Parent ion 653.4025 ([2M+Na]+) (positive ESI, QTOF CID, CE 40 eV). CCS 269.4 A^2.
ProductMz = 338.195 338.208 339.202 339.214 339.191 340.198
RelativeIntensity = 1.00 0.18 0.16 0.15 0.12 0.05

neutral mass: 315.2059
formula: C17H25N5O
fragments: 338.195 C17H25N5NaO+
